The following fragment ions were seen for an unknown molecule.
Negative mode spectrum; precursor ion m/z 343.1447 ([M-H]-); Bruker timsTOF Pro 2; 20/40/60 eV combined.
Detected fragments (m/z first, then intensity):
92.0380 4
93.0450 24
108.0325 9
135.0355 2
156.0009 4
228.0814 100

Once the [M-H]- adduct is accounted for, M = 343.1447 + 1.0073 = 344.1520 Da.
60 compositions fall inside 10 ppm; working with C14H24N4O4S (+0.4 ppm; RDBE 5).
With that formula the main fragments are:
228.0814 C9H14N3O2S-, loss of C5H9NO2
156.0009 C5H4N2O2S-, loss of C9H19N2O2
93.0450 C5H5N2-, loss of C9H18N2O4S
92.0380 C5H4N2-, loss of C9H19N2O4S
Verdict: 1-[5-(tert-butylsulfamoyl)pyridin-2-yl]-3-(1-hydroxybutan-2-yl)urea, formula C14H24N4O4S, SMILES CCC(CO)NC(=O)Nc1ccc(S(=O)(=O)NC(C)(C)C)cn1.
